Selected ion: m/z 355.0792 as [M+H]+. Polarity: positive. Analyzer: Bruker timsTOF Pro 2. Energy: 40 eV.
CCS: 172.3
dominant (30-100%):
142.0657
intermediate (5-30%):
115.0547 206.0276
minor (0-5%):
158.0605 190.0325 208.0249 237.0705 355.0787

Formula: C15H18N2O4S2
Smiles: Cc1cnc2c(S(=O)(=O)N(C)C3CCS(=O)(=O)C3)cccc2c1
Name: N-(1,1-dioxo-1lambda6-thiolan-3-yl)-N,3-dimethylquinoline-8-sulfonamide
